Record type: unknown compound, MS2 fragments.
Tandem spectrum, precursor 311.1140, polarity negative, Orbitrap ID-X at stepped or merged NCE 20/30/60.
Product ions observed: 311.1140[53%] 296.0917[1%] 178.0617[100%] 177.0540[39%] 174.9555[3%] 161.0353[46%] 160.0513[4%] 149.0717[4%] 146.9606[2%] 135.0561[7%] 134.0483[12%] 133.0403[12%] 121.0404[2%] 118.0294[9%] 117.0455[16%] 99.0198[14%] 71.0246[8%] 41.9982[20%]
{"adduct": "[M-H]-", "neutral_mass": "312.1222", "fragments": "178.0617 C8H8N3O2-, 177.0540 C8H7N3O2-, 161.0353 C8H5N2O2-, 117.0455 C7H5N2-, 41.9982 CNO-", "diagnostic_ions": "41.9982 = cyanate", "formula": "C16H16N4O3", "rdbe": "11", "smiles": "COc1ccc(C=NNC(=O)CNC(=O)c2ccncc2)cc1"}
